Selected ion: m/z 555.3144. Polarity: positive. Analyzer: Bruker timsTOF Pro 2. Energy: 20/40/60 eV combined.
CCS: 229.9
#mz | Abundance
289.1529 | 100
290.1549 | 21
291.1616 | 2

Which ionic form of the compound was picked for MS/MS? [2M+Na]+
Give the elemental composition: C14H22N2O3
Which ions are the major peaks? 289.1529 C14H22N2NaO3+
